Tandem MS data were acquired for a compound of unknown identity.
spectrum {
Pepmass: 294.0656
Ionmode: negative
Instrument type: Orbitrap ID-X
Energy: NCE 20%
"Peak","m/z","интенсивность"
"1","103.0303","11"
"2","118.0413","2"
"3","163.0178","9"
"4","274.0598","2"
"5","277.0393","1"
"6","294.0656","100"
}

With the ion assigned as [M-H]-, the free molecule has mass 294.0656 + 1.0073 = 295.0729.
Elemental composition C14H9F4N3 (-1.3 ppm, RDBE 10), picked from 23 formulas within 5 ppm.
Working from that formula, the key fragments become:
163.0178 C7H3F4-, loss of C7H5N3
103.0303 C6H3N2-, loss of C8H5F4N
Structural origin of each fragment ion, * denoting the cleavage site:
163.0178 *c1cc(F)cc(C(F)(F)F)c1
103.0303 *c1ccc(C#N)nc1
Everything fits 5-({[3-fluoro-5-(trifluoromethyl)phenyl]methyl}amino)pyridine-2-carbonitrile, C14H9F4N3, SMILES N#Cc1ccc(NCc2cc(F)cc(C(F)(F)F)c2)cn1.
